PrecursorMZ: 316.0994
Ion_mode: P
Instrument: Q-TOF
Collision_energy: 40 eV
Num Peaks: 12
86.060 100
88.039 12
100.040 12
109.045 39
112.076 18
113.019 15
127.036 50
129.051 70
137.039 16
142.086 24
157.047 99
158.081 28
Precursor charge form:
[M+H]+
neutral_monoisotopic_mass:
315.0918
Possible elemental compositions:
C11H18N5O2PS (+0.8 ppm), C10H11F6N5 (+0.8 ppm), C14H15F2NO5 (+0.9 ppm), C9H16ClF2N5O3 (+3.6 ppm), C8H16F2N5O4P (+4.2 ppm); 50 CHNOPSFCl formulas within 10 ppm
Identify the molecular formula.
C14H15F2NO5
Molecular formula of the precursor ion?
C14H16F2NO5+
Structural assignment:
O1CCN(C(=O)C(C)Oc2ccc(F)c(F)c2)CC1C(=O)O
